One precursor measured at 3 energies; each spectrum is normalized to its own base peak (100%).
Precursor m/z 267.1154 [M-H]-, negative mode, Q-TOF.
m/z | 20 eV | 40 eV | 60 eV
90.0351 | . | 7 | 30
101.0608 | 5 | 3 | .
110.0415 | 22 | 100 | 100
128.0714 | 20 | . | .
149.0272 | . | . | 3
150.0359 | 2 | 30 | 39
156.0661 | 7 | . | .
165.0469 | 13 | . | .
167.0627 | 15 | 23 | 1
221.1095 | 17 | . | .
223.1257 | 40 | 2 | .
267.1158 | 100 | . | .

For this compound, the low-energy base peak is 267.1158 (C13H16FN2O3-) and the high-energy base peak is 110.0415 (C6H5FN-).
Which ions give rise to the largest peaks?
223.1257 C12H16FN2O-, 221.1095 C12H14FN2O-, 167.0627 C8H8FN2O-, 165.0469 C8H6FN2O-, 150.0359 C8H5FNO-, 128.0714 C6H10NO2-, 110.0415 C6H5FN-, 90.0351 C6H4N-
Neutral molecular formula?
C13H17FN2O3
Structure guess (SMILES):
CCCC(NCC(=O)Nc1cccc(F)c1)C(=O)O
